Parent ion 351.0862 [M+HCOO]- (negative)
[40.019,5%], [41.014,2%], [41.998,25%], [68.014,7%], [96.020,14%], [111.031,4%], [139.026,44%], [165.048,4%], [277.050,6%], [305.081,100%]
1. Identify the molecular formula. C14H15ClN4O2
2. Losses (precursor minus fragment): CH2O2 (formic acid from the adduct) to 305.081
3. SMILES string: c1(C2(C(=O)NCc3n[nH]c(=O)[nH]3)CCC2)cccc(Cl)c1
4. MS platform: Orbitrap ID-X, MSn scans merged into one pseudo-MS2
5. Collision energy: merged NCE 15/20/40/60
